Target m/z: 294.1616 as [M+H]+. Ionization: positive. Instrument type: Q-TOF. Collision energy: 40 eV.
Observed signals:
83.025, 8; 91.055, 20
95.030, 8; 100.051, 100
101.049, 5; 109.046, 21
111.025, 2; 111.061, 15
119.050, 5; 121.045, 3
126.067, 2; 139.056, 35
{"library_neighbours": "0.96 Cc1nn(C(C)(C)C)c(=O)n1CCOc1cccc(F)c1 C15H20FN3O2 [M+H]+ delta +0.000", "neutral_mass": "293.1540", "formula": "C15H20FN3O2", "fragments": "139.056 C8H8FO+; 111.061 C7H8F+; 109.046 C7H6F+; 100.051 C3H6N3O+; 95.030 C6H4F+", "rdbe": "7", "smiles": "n1(C(C)(C)C)nc(C)n(CCOc2ccccc2F)c1=O"}
